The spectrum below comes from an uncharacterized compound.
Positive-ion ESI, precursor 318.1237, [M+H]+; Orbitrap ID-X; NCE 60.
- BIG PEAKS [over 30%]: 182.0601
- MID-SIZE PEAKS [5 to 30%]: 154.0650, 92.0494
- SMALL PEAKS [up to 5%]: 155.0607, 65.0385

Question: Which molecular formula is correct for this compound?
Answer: C19H15N3O2
Question: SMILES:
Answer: O=C(CN1C(=O)c2cccc3cccc1c23)NCc1cccnc1
